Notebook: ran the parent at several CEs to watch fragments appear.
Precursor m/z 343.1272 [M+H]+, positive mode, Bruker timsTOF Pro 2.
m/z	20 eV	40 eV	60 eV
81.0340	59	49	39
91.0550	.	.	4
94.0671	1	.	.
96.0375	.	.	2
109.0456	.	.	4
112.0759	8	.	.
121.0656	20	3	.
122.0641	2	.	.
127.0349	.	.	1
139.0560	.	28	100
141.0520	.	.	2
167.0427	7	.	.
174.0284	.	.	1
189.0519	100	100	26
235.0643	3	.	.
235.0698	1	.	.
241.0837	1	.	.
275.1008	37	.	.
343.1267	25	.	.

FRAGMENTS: 275.1008 C12H14F3N2O2+, 189.0519 C9H8F3O+, 81.0340 C5H5O+
FORMULA: C16H17F3N2O3
SMILES: COc1ccc(C(NC(=O)N(C)Cc2ccco2)C(F)(F)F)cc1
NAME: 3-[(furan-2-yl)methyl]-3-methyl-1-[2,2,2-trifluoro-1-(4-methoxyphenyl)ethyl]urea
